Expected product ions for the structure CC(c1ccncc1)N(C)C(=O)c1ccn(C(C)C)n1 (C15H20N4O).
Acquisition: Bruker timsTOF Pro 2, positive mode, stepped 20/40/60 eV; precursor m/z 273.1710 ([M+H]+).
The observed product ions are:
80.050 16
94.066 9
95.025 37
106.066 19
121.077 75
136.100 51
137.071 20
273.172 100
Ion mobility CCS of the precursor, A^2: 171.5
